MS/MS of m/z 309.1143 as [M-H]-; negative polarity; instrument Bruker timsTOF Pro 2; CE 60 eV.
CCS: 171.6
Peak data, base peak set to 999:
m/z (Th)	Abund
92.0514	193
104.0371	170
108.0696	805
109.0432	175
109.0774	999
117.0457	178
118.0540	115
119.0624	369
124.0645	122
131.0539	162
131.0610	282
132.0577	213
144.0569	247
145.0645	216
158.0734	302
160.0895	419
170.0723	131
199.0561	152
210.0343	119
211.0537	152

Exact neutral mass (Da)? 310.1212
Give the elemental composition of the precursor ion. C12H17N6O2S-
Which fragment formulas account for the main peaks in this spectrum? 109.0774 C6H9N2-, 108.0696 C6H8N2-, 92.0514 C6H6N-
Formula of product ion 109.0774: C6H9N2-
Mass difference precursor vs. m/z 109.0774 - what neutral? C6H8N4O2S
Suggest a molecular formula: C12H18N6O2S
double_bond_equivalents: 7
Notes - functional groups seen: sulfone, imidazole
2D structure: CC(C)c1cnc(S(=O)(=O)Cc2nnnn2C2CC2)n1C
